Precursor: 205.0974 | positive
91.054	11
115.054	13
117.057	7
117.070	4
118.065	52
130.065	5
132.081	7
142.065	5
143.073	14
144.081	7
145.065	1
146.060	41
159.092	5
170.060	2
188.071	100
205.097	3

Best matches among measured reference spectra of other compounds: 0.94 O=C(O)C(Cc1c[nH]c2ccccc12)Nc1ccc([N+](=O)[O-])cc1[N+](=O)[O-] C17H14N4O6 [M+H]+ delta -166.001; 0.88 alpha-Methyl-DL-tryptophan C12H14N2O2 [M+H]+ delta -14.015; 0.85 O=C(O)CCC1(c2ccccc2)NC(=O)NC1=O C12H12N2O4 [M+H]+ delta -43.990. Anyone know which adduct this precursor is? [M+H]+. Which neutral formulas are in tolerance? C11H12N2O2 (+1.2 ppm), C8H13FN2O3 (-4.4 ppm). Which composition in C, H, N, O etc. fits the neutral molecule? C11H12N2O2. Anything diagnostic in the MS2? 159.092 = tryptophan immonium, 130.065 = indolylmethyl (quinolinium). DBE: 7. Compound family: Indolyl carboxylic acids and derivatives. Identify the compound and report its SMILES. NC(Cc1c[nH]c2ccccc12)C(=O)O. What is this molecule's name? tryptophan. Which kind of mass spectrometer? Orbitrap ID-X. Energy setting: stepped or merged NCE 15/20/60.
